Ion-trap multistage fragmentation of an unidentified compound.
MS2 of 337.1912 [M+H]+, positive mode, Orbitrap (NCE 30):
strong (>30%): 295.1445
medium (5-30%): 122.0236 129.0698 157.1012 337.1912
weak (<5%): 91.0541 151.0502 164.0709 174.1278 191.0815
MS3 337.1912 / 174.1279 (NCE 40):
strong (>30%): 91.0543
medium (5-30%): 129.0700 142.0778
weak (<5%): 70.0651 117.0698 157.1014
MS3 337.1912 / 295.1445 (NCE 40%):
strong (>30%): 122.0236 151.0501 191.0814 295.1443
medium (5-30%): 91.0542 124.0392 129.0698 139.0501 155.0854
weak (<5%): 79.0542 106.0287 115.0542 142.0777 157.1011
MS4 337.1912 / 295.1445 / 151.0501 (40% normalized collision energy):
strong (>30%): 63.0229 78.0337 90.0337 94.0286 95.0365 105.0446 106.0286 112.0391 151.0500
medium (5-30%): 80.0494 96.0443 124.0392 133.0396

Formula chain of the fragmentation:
C21H25N2O2+, minus C9H9NO2 gives C12H16N+
C21H25N2O2+, minus C3H6 gives C18H19N2O2+, minus C11H12 gives C7H7N2O2+
1. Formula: C21H24N2O2
2. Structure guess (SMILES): CC(C)Oc1ccc(C(=O)N2CC3(CC(c4ccccc4)C3)C2)cn1
